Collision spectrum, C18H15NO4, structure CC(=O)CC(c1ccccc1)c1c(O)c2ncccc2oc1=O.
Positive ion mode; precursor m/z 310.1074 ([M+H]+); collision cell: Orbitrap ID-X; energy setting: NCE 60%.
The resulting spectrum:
<data>
<peak mz="43.0178" intensity="19" ion="C2H3O+"/>
<peak mz="112.0391" intensity="92"/>
<peak mz="131.0489" intensity="9" ion="C9H7O+"/>
<peak mz="140.0340" intensity="100"/>
<peak mz="164.0341" intensity="20" ion="C8H6NO3+"/>
<peak mz="224.0706" intensity="42" ion="C14H10NO2+"/>
<peak mz="234.0549" intensity="21" ion="C15H8NO2+"/>
<peak mz="252.0655" intensity="16" ion="C15H10NO3+"/>
</data>
